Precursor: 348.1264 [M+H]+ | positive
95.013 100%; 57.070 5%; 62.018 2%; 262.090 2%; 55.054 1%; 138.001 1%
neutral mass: 347.1191
candidate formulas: C18H21NO4S (0.0 ppm), C10H25N3O6S2 (+1.9 ppm), C12H22N5O3PS (+3.0 ppm), C11H18FN7O3S (+4.4 ppm); 37 CHNOPSFCl formulas within 5 ppm
formula: C18H21NO4S
precursor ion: C18H22NO4S+
diagnostic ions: 57.070 = butyl cation
groups: carboxylic acid, amide, furan, thiophene
smiles: CC(C)(C)C1CCc2c(sc(NC(=O)c3ccco3)c2C(=O)O)C1
name: CaCCinh-A01
instrument: Orbitrap ID-X
collision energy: NCE 60
